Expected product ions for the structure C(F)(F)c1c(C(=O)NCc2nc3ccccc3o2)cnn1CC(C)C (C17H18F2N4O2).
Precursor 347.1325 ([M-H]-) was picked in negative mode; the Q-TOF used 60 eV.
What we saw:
# +++, 30-100%
90.034 [C6H4N-] / 118.029 [C7H4NO-]
# ++, 5-30%
132.046 [C8H6NO-] / 171.031
# +, 0-5%
106.066 [C7H8N-] / 146.034 / 263.056 [C14H7N4O2-]
Ion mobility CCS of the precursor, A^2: 198.8
